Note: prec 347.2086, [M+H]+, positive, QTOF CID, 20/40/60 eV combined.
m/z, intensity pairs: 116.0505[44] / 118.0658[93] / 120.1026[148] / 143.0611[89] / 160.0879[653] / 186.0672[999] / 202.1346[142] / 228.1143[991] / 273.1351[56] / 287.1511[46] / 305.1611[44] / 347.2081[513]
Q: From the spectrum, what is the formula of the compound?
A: C18H26N4O3
Q: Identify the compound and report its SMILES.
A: COCCC(CO)NC(=O)Nc1cc(-c2ccccc2)nn1C(C)C
